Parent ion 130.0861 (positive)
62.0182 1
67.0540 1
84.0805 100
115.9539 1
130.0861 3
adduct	[M+H]+
formula	C6H11NO2
groups	carboxylic acid; secondary amine; pyrrolidine
smiles	CC1CCNC1C(=O)O
instrument	Orbitrap ID-X
collision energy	NCE 30%
